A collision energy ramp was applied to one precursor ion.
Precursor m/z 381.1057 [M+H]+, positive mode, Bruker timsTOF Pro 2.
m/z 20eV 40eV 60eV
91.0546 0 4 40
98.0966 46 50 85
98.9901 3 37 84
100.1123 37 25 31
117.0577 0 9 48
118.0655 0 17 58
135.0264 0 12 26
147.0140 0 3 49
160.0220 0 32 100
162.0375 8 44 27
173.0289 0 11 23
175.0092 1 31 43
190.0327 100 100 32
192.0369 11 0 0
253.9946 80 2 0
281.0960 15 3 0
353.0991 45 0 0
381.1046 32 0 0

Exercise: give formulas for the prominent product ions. 281.0960 C13H17N2O3S+, 190.0327 C10H8NOS+, 162.0375 C9H8NS+, 147.0140 C8H5NS+, 100.1123 C6H14N+, 98.0966 C6H12N+. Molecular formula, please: C16H20N4O3S2. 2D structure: Cc1nnsc1C(=O)Nc1ccc(S(=O)(=O)N2CCC(C)CC2)cc1.
